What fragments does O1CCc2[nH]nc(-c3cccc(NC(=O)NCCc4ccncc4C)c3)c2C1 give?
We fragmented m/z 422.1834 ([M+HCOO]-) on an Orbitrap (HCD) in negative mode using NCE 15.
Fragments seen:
41.9981(9) "CNO-"
214.0981(43) "C12H12N3O-"
257.1041(70) "C13H13N4O2-"
376.1779(100) "C21H22N5O2-"
